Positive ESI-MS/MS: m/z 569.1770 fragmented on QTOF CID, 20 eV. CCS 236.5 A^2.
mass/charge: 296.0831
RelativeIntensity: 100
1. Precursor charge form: [2M+Na]+
2. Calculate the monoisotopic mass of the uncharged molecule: 273.0936
3. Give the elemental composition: C14H15N3OS
4. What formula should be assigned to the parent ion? C28H30N6NaO2S2+
